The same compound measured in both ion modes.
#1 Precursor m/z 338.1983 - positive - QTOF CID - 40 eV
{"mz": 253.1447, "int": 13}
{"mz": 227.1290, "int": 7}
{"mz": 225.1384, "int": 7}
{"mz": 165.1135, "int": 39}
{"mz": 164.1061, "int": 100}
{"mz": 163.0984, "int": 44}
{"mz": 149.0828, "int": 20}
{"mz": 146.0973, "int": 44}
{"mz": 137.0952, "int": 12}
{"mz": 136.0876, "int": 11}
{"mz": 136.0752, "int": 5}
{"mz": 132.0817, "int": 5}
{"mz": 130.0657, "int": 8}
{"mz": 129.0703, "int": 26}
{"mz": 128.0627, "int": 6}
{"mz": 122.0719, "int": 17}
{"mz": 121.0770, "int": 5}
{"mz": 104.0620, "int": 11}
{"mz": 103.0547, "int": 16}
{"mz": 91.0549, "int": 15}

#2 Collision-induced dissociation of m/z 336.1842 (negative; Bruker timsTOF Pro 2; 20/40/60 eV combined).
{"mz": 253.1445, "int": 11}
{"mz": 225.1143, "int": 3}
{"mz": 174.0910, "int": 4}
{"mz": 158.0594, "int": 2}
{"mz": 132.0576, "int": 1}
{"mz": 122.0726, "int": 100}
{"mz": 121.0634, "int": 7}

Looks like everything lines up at 337.1910 from 338.1983 as [M+H]+; 337.1915 from 336.1842 as [M-H]- neutral.
Which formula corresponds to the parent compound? C19H23N5O. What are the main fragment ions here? from the [M-H]- precursor, 253.1445 C15H17N4-, 225.1143 C13H13N4-, 174.0910 C11H12NO-, 122.0726 C6H8N3-. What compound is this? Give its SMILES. O=C(NC1CC1)C(c1ccccc1)N1CCn2c(nnc2C2CC2)C1.
